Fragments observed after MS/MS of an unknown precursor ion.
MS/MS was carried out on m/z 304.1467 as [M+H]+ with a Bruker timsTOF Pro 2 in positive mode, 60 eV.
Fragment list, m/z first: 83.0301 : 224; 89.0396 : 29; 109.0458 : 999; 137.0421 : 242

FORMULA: C16H18FN3O2
SMILES: Cc1noc(C2CCCN(C(=O)c3ccc(C)c(F)c3)C2)n1
